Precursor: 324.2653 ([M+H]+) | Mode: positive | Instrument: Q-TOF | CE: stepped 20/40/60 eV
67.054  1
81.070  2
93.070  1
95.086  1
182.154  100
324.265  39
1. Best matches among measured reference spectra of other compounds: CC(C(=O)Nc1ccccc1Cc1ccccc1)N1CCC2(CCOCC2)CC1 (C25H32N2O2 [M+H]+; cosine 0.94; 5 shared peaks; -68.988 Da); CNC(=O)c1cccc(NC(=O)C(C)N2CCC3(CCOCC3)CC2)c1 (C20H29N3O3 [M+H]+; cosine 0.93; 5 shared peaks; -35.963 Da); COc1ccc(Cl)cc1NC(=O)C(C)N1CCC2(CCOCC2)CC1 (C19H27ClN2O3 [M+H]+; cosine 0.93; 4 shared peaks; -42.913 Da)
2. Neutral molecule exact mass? 323.2573
3. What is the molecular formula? C18H33N3O2
4. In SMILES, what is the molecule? C1COCCC12CCN(C(C)C(=O)N1CCN(CC)CC1)CC2
